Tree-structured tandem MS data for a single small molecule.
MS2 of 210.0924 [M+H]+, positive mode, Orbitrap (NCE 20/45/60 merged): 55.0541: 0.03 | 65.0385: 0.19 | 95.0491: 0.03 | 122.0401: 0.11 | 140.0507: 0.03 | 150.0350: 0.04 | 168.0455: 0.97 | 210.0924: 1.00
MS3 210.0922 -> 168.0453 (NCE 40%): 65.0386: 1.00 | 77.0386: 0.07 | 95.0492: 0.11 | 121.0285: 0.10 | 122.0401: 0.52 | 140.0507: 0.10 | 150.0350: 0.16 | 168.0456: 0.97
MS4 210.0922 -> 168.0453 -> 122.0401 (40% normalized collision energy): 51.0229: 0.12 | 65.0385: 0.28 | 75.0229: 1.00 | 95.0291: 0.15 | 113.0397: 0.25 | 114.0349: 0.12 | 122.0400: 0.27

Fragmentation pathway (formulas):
C11H13FNO2+ -(C3H6)-> C8H7FNO2+ -(CH2O2)-> C7H5FN+
{"formula": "C11H12FNO2", "smiles": "O=C(O)c1ccc(F)c(N2CCCC2)c1"}
